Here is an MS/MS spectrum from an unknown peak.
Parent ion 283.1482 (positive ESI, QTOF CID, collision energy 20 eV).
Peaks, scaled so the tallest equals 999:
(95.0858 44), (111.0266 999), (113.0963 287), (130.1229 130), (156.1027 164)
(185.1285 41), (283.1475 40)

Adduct [M+H]+ -> M = 283.1482 - 1.0073 = 282.1409 Da
Formula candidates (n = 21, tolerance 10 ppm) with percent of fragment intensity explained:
C11H23FN2O3S -1.5 ppm, 40%
C9H17F3N6O -2.4 ppm, 30%
C14H22N2O2S +2.6 ppm, 100%
C11H20F2N2O4 +6.4 ppm, 40%
C7H19FN8OS +8.0 ppm, 100%
Coverage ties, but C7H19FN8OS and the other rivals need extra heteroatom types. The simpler C14H22N2O2S is right (+2.6 ppm; RDBE 5).
Fragment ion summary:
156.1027 C8H14NO2+, loss of C6H9NS
130.1229 C7H16NO+, loss of C7H7NOS
113.0963 C7H13O+, loss of C7H10N2OS
111.0266 C6H7S+, loss of C8H16N2O2
95.0858 C7H11+, loss of C7H12N2O2S
Fragments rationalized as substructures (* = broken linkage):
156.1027 *C(=O)NC(C)C1CCOCC1
130.1229 *NC(C)C1CCOCC1
113.0963 *C(C)C1CCOCC1
111.0266 *Cc1sccc1C
Identity: 3-[(3-methylthiophen-2-yl)methyl]-1-[1-(oxan-4-yl)ethyl]urea, C14H22N2O2S, structure Cc1ccsc1CNC(=O)NC(C)C1CCOCC1.
